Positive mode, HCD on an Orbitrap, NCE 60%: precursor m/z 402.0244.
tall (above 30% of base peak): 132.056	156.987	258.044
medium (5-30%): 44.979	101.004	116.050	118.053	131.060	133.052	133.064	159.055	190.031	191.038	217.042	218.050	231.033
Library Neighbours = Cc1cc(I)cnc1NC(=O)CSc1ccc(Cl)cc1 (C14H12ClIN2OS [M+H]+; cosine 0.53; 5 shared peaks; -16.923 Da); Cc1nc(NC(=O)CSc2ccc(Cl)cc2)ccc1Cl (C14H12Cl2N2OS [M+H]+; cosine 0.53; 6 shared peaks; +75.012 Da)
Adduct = [M+H]+
Neutral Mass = 401.0172
Formula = C17H12ClN5OS2
Groups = amide, thioether, benzene ring, aryl chloride
Smiles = c1nnc2sc(-c3ccc(NC(=O)CSc4ccc(Cl)cc4)cc3)nn12
